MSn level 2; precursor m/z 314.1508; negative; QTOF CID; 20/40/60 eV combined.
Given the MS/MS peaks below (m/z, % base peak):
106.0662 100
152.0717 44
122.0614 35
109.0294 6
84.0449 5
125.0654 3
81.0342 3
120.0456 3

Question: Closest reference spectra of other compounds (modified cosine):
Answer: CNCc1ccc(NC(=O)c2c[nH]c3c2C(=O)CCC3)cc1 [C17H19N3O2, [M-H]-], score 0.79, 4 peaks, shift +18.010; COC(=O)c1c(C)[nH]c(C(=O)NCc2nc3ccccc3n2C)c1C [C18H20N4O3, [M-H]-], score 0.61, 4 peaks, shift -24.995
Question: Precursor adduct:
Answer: [M-H]-
Question: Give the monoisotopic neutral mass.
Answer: 315.1583
Question: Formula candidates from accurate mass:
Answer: C17H21N3O3 (-0.7 ppm), C8H23FN7O3P (-1.0 ppm), C13H25F3NO2P (+1.8 ppm), C12H22ClN7O (+2.0 ppm), C12H21F4N3O2 (+3.4 ppm); 33 CHNOPSFCl formulas within 10 ppm
Question: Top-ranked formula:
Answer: C17H21N3O3
Question: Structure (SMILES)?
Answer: Cc1cnccc1CCNC(=O)N1CCOC(c2ccco2)C1
Question: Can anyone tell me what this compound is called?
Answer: 2-(furan-2-yl)-N-[2-(3-methylpyridin-4-yl)ethyl]morpholine-4-carboxamide
